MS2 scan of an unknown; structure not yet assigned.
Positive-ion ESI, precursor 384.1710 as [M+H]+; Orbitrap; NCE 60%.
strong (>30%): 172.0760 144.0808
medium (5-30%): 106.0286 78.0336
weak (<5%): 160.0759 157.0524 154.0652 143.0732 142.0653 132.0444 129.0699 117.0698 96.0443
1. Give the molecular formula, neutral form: C24H21N3O2
2. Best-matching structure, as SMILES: Cc1ccccc1N(Cc1cc2cccc(C)c2[nH]c1=O)C(=O)c1cccnc1
